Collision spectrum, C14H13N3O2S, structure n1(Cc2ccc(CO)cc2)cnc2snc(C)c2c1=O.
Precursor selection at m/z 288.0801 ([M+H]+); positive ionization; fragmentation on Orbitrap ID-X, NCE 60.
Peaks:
strong (>30%): 91.0539 93.0696 95.0489
